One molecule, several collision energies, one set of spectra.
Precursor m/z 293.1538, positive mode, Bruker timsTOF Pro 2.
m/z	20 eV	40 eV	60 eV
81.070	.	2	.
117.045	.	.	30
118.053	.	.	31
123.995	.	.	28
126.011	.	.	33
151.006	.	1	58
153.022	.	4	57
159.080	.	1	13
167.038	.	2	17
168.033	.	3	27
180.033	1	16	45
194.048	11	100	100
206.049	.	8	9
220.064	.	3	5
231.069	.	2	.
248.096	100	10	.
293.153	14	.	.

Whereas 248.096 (C13H15ClN3+) is the most intense fragment under gentle conditions, 194.048 (C9H9ClN3+) prevails under harsh ones.
Adduct: [M+H]+
Fragments: 248.096 C13H15ClN3+, 194.048 C9H9ClN3+, 180.033 C8H7ClN3+, 168.033 C7H7ClN3+, 167.038 C8H8ClN2+, 159.080 C9H9N3+, 153.022 C7H6ClN2+, 151.006 C7H4ClN2+
Formula: C15H21ClN4
Smiles: Cc1c(Cl)cnc(N2CCCC(N(C)C)CC2)c1C#N
